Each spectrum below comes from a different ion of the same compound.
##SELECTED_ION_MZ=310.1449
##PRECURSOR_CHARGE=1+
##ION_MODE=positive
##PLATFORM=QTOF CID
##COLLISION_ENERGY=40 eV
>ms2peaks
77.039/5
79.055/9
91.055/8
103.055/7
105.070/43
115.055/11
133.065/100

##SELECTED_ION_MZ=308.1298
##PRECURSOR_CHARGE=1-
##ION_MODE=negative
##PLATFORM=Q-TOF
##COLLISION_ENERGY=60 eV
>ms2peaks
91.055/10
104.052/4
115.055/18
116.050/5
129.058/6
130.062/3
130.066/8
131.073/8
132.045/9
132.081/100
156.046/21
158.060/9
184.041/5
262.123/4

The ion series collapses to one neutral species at 309.1376 from 310.1449 as [M+H]+; 309.1371 from 308.1298 as [M-H]-.
So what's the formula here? C19H19NO3. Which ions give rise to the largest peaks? from the [M-H]- precursor, 156.046 C10H6NO-, 132.081 C9H10N-, 132.045 C8H6NO-, 115.055 C9H7-, 91.055 C7H7-. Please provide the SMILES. CCc1ccccc1C(=O)Nc1ccc(C2CC2C(=O)O)cc1. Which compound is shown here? rac-(1R,2R)-2-[4-(2-ethylbenzamido)phenyl]cyclopropane-1-carboxylic acid.
